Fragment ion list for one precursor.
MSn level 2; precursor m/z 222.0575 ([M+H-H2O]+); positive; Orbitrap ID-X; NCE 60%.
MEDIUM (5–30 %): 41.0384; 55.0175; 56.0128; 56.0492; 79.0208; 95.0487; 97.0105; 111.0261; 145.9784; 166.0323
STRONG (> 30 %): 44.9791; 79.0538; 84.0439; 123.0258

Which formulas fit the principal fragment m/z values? 123.0258 C7H7S+, 84.0439 C4H6NO+, 56.0492 C3H6N+
Q: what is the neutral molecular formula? C11H13NO3S
Present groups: carboxylic acid; amide; thiophene
Putative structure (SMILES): O=C(O)CCC(=O)N1CCc2sccc2C1
